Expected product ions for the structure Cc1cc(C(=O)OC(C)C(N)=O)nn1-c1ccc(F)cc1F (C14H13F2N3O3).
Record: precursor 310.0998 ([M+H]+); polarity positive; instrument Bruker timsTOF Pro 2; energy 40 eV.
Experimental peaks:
above 30% of base peak: m/z 221.053 [C11H7F2N2O+]
5-30%: m/z 152.032	178.034 [C9H4F2N2+]
below 5%: m/z 166.047	173.052	193.058 [C10H7F2N2+]
